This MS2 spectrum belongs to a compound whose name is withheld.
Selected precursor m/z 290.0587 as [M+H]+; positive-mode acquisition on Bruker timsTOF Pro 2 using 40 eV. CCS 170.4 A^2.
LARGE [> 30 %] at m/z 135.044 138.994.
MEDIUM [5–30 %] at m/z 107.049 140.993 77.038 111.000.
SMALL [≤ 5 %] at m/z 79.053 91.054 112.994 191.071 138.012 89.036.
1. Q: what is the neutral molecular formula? C15H12ClNO3
2. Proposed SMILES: O=C(O)c1cccc(CNC(=O)c2cccc(Cl)c2)c1
